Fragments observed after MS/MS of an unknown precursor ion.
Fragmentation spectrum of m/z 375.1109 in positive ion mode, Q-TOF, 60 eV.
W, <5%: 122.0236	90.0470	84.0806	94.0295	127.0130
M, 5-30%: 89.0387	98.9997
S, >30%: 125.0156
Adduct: [M+H]+. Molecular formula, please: C19H19ClN2O4. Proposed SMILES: O=C(NC1(C(=O)O)CCCC1)c1ccc(=O)n(Cc2ccccc2Cl)c1. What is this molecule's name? 1-{1-[(2-chlorophenyl)methyl]-6-oxo-1,6-dihydropyridine-3-amido}cyclopentane-1-carboxylic acid.
